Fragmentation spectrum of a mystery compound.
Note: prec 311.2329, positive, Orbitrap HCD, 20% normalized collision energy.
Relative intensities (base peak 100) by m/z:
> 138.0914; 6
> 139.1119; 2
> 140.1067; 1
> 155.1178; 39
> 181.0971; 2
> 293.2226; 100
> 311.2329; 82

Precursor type [M+H]+; M(neutral) = 311.2329 - 1.0073 = 310.2256 Da.
Exam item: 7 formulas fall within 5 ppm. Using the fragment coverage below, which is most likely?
C17H30N2O3 -0.1 ppm, 100%
C15H32F2N2S +0.6 ppm, 0%
C10H30N8OS -2.3 ppm, 66%
C12H31ClN6O +2.7 ppm, 0%
C14H31FN2O4 -3.7 ppm, 66%
Consensus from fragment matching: C17H30N2O3 (-0.1 ppm error, RDBE 4).
Going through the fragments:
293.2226 C17H29N2O2+, loss of water (H2O)
155.1178 C8H15N2O+, loss of C9H16O2
138.0914 C8H12NO+, loss of C9H19NO2
Which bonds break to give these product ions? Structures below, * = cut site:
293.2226 *C(CCCCC)CCC(=O)NNC1=CC(=O)CC(C)(C)C1
155.1178 *NNC1=CC(=O)CC(C)(C)C1
138.0914 *NC1=CC(=O)CC(C)(C)C1
On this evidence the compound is N'-(5,5-dimethyl-3-oxocyclohex-1-en-1-yl)-4-hydroxynonanehydrazide (C17H30N2O3), SMILES CCCCCC(O)CCC(=O)NNC1=CC(=O)CC(C)(C)C1.
